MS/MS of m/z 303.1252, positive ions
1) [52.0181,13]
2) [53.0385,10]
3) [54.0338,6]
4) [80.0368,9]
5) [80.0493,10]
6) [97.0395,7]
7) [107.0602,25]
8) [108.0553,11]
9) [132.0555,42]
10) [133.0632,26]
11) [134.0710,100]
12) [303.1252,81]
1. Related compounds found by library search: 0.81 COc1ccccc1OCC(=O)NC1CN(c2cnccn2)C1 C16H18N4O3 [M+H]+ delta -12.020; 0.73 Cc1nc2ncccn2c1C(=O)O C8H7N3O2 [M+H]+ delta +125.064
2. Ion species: [M+H]+
3. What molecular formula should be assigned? C15H15FN4O2
4. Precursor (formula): C15H16FN4O2+
5. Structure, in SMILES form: C1C(NC(=O)COc2ccc(F)cc2)CN1c1cnccn1
6. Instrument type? Orbitrap ID-X, MSn scans merged into one pseudo-MS2
7. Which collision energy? merged NCE 20/30/40/60
